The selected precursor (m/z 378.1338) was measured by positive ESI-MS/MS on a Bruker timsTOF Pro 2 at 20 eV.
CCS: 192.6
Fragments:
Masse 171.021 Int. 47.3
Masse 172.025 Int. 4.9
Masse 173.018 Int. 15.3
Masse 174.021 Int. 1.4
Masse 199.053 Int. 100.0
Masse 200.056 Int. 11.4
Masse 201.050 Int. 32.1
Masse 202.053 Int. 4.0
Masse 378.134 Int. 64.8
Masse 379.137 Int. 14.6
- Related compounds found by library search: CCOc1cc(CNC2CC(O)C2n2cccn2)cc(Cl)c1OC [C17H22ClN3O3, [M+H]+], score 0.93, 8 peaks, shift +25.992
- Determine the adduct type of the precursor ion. [M+H]+
- Formula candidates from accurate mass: C17H20ClN5O3 (+2.8 ppm), C15H17ClFN9 (-3.8 ppm), C16H21F2NO7 (-5.5 ppm), C22H20ClN3O (-7.9 ppm); 108 CHNOPSFCl formulas within 10 ppm
- Neutral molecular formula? C17H20ClN5O3
- Major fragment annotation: 199.053 C10H12ClO2+, 171.021 C8H8ClO2+
- What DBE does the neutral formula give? 10
- Structure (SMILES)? CCOc1c(Cl)cc(CNc2cc(COC)nc3ncnn23)cc1OC
- Known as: N-[(3-chloro-4-ethoxy-5-methoxyphenyl)methyl]-5-(methoxymethyl)-[1,2,4]triazolo[1,5-a]pyrimidin-7-amine
